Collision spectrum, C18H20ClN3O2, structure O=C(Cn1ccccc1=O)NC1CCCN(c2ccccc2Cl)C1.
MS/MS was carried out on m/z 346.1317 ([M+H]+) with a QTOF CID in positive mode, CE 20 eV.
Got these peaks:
108.044; 4 "C6H6NO+"
136.040; 100 "C7H6NO2+"
194.074; 5 "C11H13ClN+"
211.100; 18 "C11H16ClN2+"
346.132; 16 "C18H21ClN3O2+"
